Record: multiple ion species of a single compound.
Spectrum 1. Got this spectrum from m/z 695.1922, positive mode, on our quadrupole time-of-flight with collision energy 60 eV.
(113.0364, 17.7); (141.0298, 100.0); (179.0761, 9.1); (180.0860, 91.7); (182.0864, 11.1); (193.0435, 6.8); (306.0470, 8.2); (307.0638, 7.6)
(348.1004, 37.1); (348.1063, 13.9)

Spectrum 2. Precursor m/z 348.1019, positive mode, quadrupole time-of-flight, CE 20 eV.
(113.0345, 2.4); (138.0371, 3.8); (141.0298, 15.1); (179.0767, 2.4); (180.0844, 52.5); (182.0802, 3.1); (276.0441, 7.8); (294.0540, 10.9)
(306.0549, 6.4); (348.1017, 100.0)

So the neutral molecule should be 347.0925 from 695.1922 as [2M+H]+, 347.0946 from 348.1019 as [M+H]+.
1. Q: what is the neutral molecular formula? C16H17N3O4S
2. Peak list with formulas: from the [M+H]+ precursor, 306.0549 C13H12N3O4S+, 294.0540 C12H12N3O4S+, 276.0441 C12H10N3O3S+, 180.0844 C10H14NS+, 141.0298 C5H5N2O3+
3. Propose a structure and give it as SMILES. CC1CCN(C(=O)CN2C(=O)C(=O)N(C)C2=O)c2ccccc2S1
